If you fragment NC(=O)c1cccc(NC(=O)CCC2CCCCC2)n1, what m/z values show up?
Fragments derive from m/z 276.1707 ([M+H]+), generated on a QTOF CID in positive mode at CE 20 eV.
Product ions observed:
138.0667 100 C6H8N3O+
276.1714 87 C15H22N3O2+
121.0401 20 C6H5N2O+
259.1453 14 C15H19N2O2+
121.1019 7 C9H13+
139.1123 6 C9H15O+
139.0649 6
